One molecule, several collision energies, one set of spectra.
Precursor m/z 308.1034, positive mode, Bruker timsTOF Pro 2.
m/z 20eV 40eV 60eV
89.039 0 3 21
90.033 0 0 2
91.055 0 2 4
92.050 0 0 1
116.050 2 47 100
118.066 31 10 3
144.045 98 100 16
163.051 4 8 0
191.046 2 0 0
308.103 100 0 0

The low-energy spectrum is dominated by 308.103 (C17H14N3O3+), the high-energy spectrum by 116.050 (C8H6N+).
{"adduct": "[M+H]+", "formula": "C17H13N3O3", "smiles": "Cn1c(=O)oc2cc(NC(=O)c3ccc4cc[nH]c4c3)ccc21"}
